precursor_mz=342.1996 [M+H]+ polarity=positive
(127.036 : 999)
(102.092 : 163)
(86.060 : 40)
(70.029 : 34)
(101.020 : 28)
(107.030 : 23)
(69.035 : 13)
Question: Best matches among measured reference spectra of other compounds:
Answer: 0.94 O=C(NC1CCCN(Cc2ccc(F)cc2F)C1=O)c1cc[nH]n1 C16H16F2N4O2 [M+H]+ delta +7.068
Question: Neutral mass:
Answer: 341.1915
Question: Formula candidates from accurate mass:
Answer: C15H30F2NO3P (-2.4 ppm), C17H25F2N3O2 (+2.5 ppm), C10H28N7O4P (-5.0 ppm), C15H33FNO2PS (-8.9 ppm); 30 CHNOPSFCl formulas within 10 ppm
Question: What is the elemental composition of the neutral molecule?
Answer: C17H25F2N3O2
Question: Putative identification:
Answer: 3-({[1-(2,5-difluorophenyl)propyl]carbamoyl}amino)-N-(propan-2-yl)butanamide
Question: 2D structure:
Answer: CCC(NC(=O)NC(C)CC(=O)NC(C)C)c1cc(F)ccc1F
Question: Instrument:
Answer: Bruker timsTOF Pro 2
Question: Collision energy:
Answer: 60 eV
Question: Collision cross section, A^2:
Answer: 183.8
